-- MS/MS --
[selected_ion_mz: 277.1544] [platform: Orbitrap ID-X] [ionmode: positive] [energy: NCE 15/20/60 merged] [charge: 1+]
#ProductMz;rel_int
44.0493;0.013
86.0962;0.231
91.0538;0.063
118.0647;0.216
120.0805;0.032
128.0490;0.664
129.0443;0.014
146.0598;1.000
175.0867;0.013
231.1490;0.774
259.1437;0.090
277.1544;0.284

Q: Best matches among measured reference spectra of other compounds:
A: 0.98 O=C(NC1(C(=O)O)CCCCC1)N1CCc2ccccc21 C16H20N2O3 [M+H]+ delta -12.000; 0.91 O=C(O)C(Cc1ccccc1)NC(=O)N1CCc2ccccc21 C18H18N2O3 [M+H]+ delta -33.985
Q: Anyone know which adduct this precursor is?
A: [M+H]+
Q: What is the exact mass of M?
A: 276.1474
Q: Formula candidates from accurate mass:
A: C15H20N2O3 (-1.0 ppm), C9H21N6O2P (+2.8 ppm), C8H20N8OS (-3.5 ppm), C10H20F4N2O2 (+3.7 ppm), C8H17FN8O2 (+4.6 ppm); 7 CHNOPSFCl formulas within 5 ppm
Q: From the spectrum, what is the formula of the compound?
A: C15H20N2O3
Q: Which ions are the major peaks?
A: 259.1437 C15H19N2O2+, 231.1490 C14H19N2O+, 146.0598 C9H8NO+, 128.0490 C9H6N+, 120.0805 C8H10N+, 118.0647 C8H8N+, 91.0538 C7H7+, 86.0962 C5H12N+
Q: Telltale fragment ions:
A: 91.0538 = benzyl/tropylium, 86.0962 = leucine/isoleucine immonium
Q: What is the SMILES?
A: N(C(=O)N1CCc2ccccc21)C(CC(C)C)C(=O)O
Q: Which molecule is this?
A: (Indoline-1-carbonyl)-L-leucine
